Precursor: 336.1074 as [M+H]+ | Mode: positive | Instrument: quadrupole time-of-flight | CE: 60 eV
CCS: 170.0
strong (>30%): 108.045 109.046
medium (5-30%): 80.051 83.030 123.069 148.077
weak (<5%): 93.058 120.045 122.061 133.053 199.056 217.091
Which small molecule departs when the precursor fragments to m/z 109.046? C10H13NO3S
Which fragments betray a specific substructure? 109.046 = fluorobenzyl
Top-ranked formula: C17H18FNO3S
Which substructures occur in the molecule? amide; methoxy; benzene ring; aryl fluoride
Compound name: 2-[(2-fluorophenyl)methanesulfinyl]-N-(2-methoxyphenyl)propanamide
Enter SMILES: c1(NC(=O)C(C)S(=O)Cc2ccccc2F)ccccc1OC
